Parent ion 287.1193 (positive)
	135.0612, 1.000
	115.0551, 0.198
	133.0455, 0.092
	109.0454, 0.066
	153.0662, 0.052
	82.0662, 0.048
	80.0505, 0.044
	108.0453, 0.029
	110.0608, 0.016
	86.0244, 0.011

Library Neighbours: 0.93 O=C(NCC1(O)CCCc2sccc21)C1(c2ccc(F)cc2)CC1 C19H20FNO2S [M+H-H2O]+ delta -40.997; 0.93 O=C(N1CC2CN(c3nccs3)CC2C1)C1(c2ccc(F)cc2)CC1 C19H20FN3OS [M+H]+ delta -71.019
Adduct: [M+H]+
Formula: C16H15FN2O2
Fragments: 135.0612 C9H8F+, 133.0455 C9H6F+, 109.0454 C7H6F+
Smiles: O=C(NC1CCc2cc(F)ccc21)c1cc(C2CC2)no1
Instrument: Bruker timsTOF Pro 2
Collision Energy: 40 eV
Ccs: 175.6
